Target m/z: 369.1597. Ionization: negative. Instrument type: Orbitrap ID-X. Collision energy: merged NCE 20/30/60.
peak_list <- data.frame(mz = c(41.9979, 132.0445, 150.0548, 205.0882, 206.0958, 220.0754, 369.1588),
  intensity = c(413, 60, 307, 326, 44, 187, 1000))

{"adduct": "[M-H]-", "candidate_formulas": "C17H19FN8O (+1.1 ppm), C10H27N8O3PS (+1.4 ppm), C24H22N2O2 (-3.1 ppm), C15H29F2N2O2PS (+3.9 ppm); 37 CHNOPSFCl formulas within 5 ppm", "formula": "C24H22N2O2", "diagnostic_ions": "41.9979 = cyanate", "class": "Organoheterocyclic compounds / Indoles and derivatives", "name": "N-[2-(1H-indol-3-yl)-2-phenylethyl]-2-methoxybenzamide", "smiles": "COc1ccccc1C(=O)NCC(c1ccccc1)c1c[nH]c2ccccc12"}
